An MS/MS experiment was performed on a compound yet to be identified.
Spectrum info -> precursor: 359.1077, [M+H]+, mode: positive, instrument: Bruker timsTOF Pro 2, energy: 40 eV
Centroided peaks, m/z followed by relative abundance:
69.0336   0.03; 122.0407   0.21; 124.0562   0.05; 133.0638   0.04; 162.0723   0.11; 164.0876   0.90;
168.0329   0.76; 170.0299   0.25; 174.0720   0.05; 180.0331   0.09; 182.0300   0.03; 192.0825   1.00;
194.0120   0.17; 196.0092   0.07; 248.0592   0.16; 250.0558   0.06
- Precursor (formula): C18H17ClFN4O+
- Which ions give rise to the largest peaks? 248.0592 C12H11ClN3O+, 194.0120 C8H5ClN3O+, 192.0825 C11H11FNO+, 164.0876 C10H11FN+, 122.0407 C7H5FN+
- Interpret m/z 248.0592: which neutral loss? C6H6FN
- Formula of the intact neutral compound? C18H16ClFN4O
- Rings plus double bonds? 12
- Functional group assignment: amide; aniline nitrogen; benzene ring; pyrrolidine; imidazole; aryl fluoride; aryl chloride
- Enter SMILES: O=C(Nc1nc2c(Cl)cccc2[nH]1)C1CCN(c2ccccc2F)C1
